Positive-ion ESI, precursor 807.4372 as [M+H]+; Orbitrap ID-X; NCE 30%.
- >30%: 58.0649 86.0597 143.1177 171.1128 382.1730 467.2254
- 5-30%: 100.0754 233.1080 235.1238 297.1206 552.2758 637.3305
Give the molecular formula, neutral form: C42H56F2N8O6
Chemical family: Organic acids and derivatives > Carboxylic acids and derivatives > Amino acids, peptides, and analogues
Putative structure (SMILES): CCC(NC(=O)C(C)NC)C(=O)N1CC(O)CC1Cc1c(-c2[nH]c3cc(F)ccc3c2CC2CC(O)CN2C(=O)C(CC)NC(=O)C(C)NC)[nH]c2cc(F)ccc12
Can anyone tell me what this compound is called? Birinapant
